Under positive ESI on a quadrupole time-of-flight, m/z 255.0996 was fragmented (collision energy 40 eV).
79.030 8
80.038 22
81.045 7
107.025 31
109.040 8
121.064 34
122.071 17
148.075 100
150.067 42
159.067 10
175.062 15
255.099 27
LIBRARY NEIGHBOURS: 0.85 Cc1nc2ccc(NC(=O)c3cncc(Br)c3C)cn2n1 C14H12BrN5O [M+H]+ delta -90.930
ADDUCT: [M+H]+
FORMULA: C12H10N6O
FRAGMENTS: 175.062 C8H7N4O+; 107.025 C5H3N2O+; 80.038 C4H4N2+
SMILES: Cc1nc2ccc(NC(=O)c3cncnc3)cn2n1
